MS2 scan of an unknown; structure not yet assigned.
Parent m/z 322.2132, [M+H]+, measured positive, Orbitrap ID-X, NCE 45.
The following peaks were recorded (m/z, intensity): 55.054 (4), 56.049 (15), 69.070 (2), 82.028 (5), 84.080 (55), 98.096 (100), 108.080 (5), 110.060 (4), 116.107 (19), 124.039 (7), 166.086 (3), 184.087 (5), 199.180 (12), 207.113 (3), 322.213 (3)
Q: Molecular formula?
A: C17H27N3O3
Q: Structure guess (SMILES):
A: Cc1cc(CC(=O)N2CCC(OCCN3CCCC3)CC2)on1
